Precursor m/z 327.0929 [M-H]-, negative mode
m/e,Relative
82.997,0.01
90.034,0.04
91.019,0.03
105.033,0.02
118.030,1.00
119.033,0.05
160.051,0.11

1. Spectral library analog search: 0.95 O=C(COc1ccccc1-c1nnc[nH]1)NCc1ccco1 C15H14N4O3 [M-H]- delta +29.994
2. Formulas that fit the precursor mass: C11H19F2N2O5P (+0.6 ppm), C16H16N4O2S (+2.4 ppm), C8H17F5N4O2S (+2.9 ppm), C15H21Cl2F3 (+8.9 ppm), C10H21ClN4O4S (+9.1 ppm); 74 CHNOPSFCl formulas within 10 ppm
3. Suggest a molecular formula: C16H16N4O2S
4. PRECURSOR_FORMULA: C16H15N4O2S-
5. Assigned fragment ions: 160.051 C8H6N3O-, 118.030 C7H4NO-, 91.019 C6H3O-
6. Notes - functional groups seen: amide; benzene ring; thiophene
7. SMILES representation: CC(NC(=O)COc1ccccc1-c1nnc[nH]1)c1cccs1
8. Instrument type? Bruker timsTOF Pro 2
9. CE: 60 eV
10. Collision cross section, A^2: 180.8
